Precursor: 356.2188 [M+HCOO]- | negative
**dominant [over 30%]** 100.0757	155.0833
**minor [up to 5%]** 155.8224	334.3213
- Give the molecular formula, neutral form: C16H29N3O3
- Top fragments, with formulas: 155.0833 C7H11N2O2-; 100.0757 C5H10NO-
- Present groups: amide, alcohol, urea, piperidine
- Can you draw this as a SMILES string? CCCNC(=O)CCNC(=O)N1CCC2(O)CCCCC2C1
- Instrument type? Bruker timsTOF Pro 2
- Which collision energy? 40 eV
- CCS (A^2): 198.7
